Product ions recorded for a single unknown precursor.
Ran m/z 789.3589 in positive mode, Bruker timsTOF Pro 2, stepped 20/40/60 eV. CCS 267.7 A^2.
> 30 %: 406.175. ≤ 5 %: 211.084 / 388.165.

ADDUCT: [2M+Na]+
FRAGMENTS: 406.175 C21H25N3NaO4+
FORMULA: C21H25N3O4
GROUPS: amide, benzene ring, piperidine, furan
SMILES: c1(CNC(=O)C2CCCCN2C(=O)c2ccco2)cccc(C(=O)NCC)c1
